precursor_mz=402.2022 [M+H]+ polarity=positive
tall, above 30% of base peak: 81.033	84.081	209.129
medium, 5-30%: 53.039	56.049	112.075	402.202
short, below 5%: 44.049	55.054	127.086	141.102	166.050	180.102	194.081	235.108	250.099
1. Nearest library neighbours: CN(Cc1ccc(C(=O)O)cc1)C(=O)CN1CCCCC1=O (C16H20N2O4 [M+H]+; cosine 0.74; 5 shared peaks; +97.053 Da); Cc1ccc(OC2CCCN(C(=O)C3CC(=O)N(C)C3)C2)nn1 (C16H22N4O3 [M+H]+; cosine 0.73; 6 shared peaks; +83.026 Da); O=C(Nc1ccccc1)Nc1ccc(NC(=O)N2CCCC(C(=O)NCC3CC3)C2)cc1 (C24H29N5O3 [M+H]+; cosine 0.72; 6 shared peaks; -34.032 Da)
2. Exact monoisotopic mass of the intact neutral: 401.1951
3. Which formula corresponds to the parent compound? C21H27N3O5
4. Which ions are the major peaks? 209.129 C11H17N2O2+, 112.075 C6H10NO+, 84.081 C5H10N+, 81.033 C5H5O+, 56.049 C3H6N+
5. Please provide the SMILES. CCOC(=O)c1c(C)[nH]c(C(=O)N2CCCC(C(=O)NCc3ccco3)C2)c1C
6. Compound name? ETHYL 5-(3-{[(FURAN-2-YL)METHYL]CARBAMOYL}PIPERIDINE-1-CARBONYL)-2,4-DIMETHYL-1H-PYRROLE-3-CARBOXYLATE
7. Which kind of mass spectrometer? Orbitrap ID-X, MSn scans merged into one pseudo-MS2
8. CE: NCE 15/20/30/40/60 merged
